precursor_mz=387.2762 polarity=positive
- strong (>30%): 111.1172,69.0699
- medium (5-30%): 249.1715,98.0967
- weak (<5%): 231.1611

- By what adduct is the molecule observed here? [M+H]+
- So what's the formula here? C22H34N4O2
- What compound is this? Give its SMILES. CC(=O)N(Cc1cncnc1)C1CCCN(C(=O)C(C)(C)C2CCCC2)CC1
- MS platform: Bruker timsTOF Pro 2
- CE: 40 eV
- CCS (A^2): 196.6
